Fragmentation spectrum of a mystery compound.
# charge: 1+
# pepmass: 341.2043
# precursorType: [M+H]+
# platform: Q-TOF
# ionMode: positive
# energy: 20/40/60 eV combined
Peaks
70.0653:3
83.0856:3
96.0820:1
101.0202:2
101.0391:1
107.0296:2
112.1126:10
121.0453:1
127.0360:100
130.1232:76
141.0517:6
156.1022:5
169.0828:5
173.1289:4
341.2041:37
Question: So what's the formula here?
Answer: C18H26F2N2O2
Question: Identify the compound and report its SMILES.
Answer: C(O)C1(C)CCN(C(=O)NC(c2ccc(F)cc2F)C(C)C)CC1
